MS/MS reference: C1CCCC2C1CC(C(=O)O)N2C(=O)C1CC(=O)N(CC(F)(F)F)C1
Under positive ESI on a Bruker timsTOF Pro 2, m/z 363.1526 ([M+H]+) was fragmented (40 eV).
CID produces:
> 30 %: 124.1131 [C8H14N+]
5–30 %: 178.1235 / 170.1181 [C9H16NO2+] / 166.0483 [C6H7F3NO+] / 146.0420 / 107.0863 / 81.0713 [C6H9+] / 79.0553
Collision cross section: 179.0
